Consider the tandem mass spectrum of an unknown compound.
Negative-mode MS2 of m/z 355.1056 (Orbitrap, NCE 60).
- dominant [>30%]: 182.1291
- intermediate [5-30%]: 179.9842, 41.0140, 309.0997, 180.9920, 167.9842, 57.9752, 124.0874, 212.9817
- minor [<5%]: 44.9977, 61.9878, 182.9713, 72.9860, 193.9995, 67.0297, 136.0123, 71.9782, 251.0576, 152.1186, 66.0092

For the [M+HCOO]- case the neutral comes to 355.1056 - 44.9982 = 310.1074 Da.
Formula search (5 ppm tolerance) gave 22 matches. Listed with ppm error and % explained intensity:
C9H20ClN6O2P 0.0 ppm, 84%
C11H17F3N4OS -0.4 ppm, 89%
C14H16F2N4S +3.3 ppm, 89%
C13H18ClF3N2O +4.6 ppm, 85%
Peak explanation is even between C11H17F3N4OS and C14H16F2N4S. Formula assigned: C11H17F3N4OS (-0.4 ppm, RDBE 4).
Product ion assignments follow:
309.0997 C11H16F3N4OS-, loss of formic acid from the adduct (CH2O2)
179.9842 C4HF3N3S-, loss of C8H17NO3
167.9842 C3HF3N3S-, loss of C9H17NO3
Bond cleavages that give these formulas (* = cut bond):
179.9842 *CNc1nc(C(F)(F)F)ns1
167.9842 *Nc1nc(C(F)(F)F)ns1
Hence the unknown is CC1(C)CN(CCNc2nc(C(F)(F)F)ns2)CCO1, corresponding to C11H17F3N4OS.
